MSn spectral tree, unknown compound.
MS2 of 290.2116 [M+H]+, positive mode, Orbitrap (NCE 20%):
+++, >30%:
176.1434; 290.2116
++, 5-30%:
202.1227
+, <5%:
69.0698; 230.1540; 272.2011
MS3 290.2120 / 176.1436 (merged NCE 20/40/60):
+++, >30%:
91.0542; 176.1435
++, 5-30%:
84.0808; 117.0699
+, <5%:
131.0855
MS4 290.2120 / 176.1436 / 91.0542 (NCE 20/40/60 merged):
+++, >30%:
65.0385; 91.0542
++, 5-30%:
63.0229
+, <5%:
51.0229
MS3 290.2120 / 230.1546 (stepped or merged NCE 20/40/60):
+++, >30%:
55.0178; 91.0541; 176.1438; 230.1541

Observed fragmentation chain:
C18H28NO2+, minus C6H10O2 gives C12H18N+, minus C5H11N gives C7H7+
C18H28NO2+, minus C3H8O gives C15H20NO+
- Deduce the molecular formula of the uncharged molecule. C18H27NO2
- What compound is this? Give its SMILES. C(O)(CC(=O)N1CCC(Cc2ccccc2)CC1)C(C)C
